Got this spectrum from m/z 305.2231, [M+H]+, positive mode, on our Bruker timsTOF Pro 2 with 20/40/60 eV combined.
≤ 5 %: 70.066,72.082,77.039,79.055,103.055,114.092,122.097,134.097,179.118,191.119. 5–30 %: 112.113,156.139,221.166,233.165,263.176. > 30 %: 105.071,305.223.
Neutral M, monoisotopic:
304.2151
Formula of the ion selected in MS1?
C18H29N2O2+
Substructure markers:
77.039 = phenyl
Assigned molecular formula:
C18H28N2O2
Double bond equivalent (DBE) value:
6
Structural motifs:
amide, tertiary amine, benzene ring
Q: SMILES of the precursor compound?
Cc1ccccc1CNC(=O)CN(C(C)C)C1CCOCC1
